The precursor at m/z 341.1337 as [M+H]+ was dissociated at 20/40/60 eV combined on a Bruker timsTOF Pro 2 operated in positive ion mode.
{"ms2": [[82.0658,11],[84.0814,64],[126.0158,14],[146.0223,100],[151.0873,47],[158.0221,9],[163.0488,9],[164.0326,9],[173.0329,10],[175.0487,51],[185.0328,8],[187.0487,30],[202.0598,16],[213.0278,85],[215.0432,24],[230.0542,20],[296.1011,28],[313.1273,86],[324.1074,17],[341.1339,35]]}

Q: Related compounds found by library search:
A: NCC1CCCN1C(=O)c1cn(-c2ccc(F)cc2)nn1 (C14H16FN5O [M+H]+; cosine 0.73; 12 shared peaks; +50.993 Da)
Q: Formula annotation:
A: C14H15F3N6O
Q: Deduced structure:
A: C1(N)CCCN(C(=O)c2cn(-c3ccc(C(F)(F)F)cn3)nn2)C1
